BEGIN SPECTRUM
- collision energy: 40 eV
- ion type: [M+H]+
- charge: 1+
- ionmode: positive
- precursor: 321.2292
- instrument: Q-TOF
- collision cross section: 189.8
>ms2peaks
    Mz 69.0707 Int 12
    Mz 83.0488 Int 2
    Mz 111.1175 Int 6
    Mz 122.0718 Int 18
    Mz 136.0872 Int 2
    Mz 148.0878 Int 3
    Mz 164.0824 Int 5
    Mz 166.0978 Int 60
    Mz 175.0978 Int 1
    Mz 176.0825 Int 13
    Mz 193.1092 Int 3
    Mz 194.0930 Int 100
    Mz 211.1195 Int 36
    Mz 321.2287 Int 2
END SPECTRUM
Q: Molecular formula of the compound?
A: C17H28N4O2
Q: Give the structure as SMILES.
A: N(C(=O)Cc1nnc(C2CCOCC2)[nH]1)C1CCCCC1(C)C
